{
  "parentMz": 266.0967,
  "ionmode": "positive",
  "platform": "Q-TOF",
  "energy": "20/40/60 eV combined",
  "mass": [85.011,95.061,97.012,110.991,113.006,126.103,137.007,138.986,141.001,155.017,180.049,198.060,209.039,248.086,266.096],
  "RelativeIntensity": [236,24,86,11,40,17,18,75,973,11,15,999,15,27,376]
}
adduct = [M+H]+
formula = C12H15N3O2S
groups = carboxylic acid, tertiary amine, thiophene, pyrazole
smiles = CN(CCn1cccn1)Cc1ccsc1C(=O)O
